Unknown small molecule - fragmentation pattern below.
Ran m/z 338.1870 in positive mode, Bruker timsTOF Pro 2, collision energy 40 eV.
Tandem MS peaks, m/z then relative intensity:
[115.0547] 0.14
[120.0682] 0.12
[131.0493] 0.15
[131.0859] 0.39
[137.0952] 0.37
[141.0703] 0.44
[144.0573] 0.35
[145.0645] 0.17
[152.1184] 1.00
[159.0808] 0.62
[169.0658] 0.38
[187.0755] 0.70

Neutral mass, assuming [M+H]+: 338.1870 - 1.0073 = 337.1797 Da.
Within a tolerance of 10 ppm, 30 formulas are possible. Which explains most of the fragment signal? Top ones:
C20H23N3O2 +2.1 ppm, 100%
C15H24ClN7 +4.6 ppm, 100%
C13H20FN9O +6.6 ppm, 100%
The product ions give C20H23N3O2 and C15H24ClN7 the same support; formula: C20H23N3O2 (+2.1 ppm, RDBE 11).
Reading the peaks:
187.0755 C12H11O2+, loss of C8H13N3
159.0808 C11H11O+, loss of C9H13N3O
152.1184 C8H14N3+, loss of C12H10O2
141.0703 C11H9+, loss of C9H15N3O2
131.0859 C10H11+, loss of C10H13N3O2
Assign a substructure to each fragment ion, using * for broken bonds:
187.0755 *C(=O)C1CC12CCOc1ccccc12
159.0808 *C1CC12CCOc1ccccc12
152.1184 *N(C)c1cccnc1N(C)C
Verdict: N-[2-(dimethylamino)pyridin-3-yl]-N-methyl-2,3-dihydrospiro[1-benzopyran-4,1'-cyclopropane]-3'-carboxamide, formula C20H23N3O2, SMILES CN(C)c1ncccc1N(C)C(=O)C1CC12CCOc1ccccc12.
